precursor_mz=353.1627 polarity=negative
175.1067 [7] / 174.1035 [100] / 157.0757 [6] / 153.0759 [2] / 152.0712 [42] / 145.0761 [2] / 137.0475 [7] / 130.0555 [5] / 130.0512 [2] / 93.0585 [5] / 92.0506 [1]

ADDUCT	[M-H]-
FORMULA	C19H22N4O3
RDBE	11
SMILES	COC(=O)c1c(C)[nH]c(C(=O)NCCCc2nc3ccccc3[nH]2)c1C
INSTRUMENT	Bruker timsTOF Pro 2
COLLISION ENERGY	40 eV
CCS	190.5
